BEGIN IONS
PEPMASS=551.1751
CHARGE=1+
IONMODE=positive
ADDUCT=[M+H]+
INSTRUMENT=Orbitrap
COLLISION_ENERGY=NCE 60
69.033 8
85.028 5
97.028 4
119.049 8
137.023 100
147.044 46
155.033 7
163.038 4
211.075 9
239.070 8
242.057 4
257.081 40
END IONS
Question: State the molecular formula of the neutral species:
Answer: C26H30O13
Question: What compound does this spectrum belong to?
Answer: Licraside
Question: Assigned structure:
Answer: O=C(C=Cc1ccc(O)cc1)c1ccc(OC2OC(CO)C(O)C(O)C2OC2OCC(O)(CO)C2O)cc1O
Question: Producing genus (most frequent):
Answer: Glycyrrhiza
